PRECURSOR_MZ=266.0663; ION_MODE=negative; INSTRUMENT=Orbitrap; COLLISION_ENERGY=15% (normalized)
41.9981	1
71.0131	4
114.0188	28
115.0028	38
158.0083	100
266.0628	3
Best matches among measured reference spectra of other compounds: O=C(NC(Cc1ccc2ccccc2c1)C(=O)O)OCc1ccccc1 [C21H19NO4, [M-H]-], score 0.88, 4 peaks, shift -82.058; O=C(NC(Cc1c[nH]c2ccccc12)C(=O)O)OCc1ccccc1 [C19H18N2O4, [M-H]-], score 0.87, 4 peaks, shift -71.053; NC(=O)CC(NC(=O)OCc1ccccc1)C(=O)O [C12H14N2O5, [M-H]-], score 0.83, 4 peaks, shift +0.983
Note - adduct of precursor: [M-H]-
Best-fit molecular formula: C12H13NO6
Which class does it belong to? Organic acids and derivatives > Carboxylic acids and derivatives > Amino acids, peptides, and analogues
SMILES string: O=C(O)CC(NC(=O)OCc1ccccc1)C(=O)O
